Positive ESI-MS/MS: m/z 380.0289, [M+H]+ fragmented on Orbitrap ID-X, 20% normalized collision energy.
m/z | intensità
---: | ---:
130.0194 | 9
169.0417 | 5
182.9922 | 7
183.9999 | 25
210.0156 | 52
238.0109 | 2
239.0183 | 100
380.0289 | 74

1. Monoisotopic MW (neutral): 379.0216
2. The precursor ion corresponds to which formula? C16H15ClN3O2S2+
3. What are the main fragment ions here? 210.0156 C8H8N3S2+, 183.9999 C6H6N3S2+, 169.0417 C9H10ClO+
4. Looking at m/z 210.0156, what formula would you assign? C8H8N3S2+
5. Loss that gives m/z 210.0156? C8H7ClO2
6. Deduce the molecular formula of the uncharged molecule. C16H14ClN3O2S2
7. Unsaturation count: 11
8. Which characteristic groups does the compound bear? amide, benzene ring, thiophene, aryl chloride
9. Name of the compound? 2-(4-chloro-2-methylphenoxy)-N-(5-thien-2-yl-1,3,4-thiadiazol-2-yl)propanamide
10. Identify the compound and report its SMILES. Cc1cc(Cl)ccc1OC(C)C(=O)Nc1nnc(-c2cccs2)s1
